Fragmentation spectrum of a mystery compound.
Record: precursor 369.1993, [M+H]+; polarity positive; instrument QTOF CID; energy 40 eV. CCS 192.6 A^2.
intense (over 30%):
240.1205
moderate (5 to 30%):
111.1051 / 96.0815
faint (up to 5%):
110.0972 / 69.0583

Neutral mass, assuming [M+H]+: 369.1993 - 1.0073 = 368.1920 Da.
Of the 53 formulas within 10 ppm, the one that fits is C19H26F2N2O3 (+2.4 ppm, RDBE 7).
Assign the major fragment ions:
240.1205 C13H16F2NO+, loss of C6H11NO2
111.1051 C7H13N+, loss of C12H14F2NO3
110.0972 C7H12N+, loss of C12H15F2NO3
96.0815 C6H10N+, loss of C13H17F2NO3
Cleavage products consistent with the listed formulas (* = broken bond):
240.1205 *C(C)N1CCC(Oc2ccc(F)cc2F)CC1
111.1051 *C1CCN(C(*)C)CC1
110.0972 *C1CCN(C(*)C)CC1
Conclusion: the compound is O(c1ccc(F)cc1F)C1CCN(C(C)C(=O)NCC2CCCO2)CC1, formula C19H26F2N2O3.
